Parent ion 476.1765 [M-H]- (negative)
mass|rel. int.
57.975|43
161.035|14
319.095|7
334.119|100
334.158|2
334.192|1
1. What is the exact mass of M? 477.1835
2. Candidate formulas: C25H27N5O3S (+0.7 ppm), C22H25F6N3O2 (-2.8 ppm), C18H38ClFN3O2PS2 (+4.6 ppm); 119 CHNOPSFCl formulas within 5 ppm
3. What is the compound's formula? C25H27N5O3S
4. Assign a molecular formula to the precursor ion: C25H26N5O3S-
5. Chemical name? N-(3-{[2-(5-METHOXY-1H-INDOL-3-YL)ETHYL]CARBAMOYL}PHENYL)-5-(2-METHYLPROPYL)-1,3,4-THIADIAZOLE-2-CARBOXAMIDE
6. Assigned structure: COc1ccc2[nH]cc(CCNC(=O)c3cccc(NC(=O)c4nnc(CC(C)C)s4)c3)c2c1
7. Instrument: Orbitrap ID-X
8. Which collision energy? 30% (normalized)
